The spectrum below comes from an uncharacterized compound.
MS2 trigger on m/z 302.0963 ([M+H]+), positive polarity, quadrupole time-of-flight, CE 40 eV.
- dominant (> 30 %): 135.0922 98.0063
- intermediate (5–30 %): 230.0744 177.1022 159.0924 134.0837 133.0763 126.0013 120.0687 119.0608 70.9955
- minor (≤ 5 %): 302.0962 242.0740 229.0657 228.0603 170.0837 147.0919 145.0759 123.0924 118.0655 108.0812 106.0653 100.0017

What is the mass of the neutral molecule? 301.0885. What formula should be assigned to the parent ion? C15H16N3O2S+. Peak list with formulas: 230.0744 C12H12N3S+; 177.1022 C10H13N2O+; 135.0922 C8H11N2+; 120.0687 C7H8N2+; 98.0063 C4H4NS+. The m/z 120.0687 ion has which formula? C7H8N2+. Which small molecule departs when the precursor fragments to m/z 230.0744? C3H4O2. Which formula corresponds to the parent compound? C15H15N3O2S. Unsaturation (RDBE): 10. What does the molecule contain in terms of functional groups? amide, lactam, benzene ring, thiazole. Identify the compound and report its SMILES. CN1C(=O)CCN(C(=O)Cc2cscn2)c2ccccc21. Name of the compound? 1-methyl-5-[2-(1,3-thiazol-4-yl)acetyl]-2,3,4,5-tetrahydro-1H-1,5-benzodiazepin-2-one.
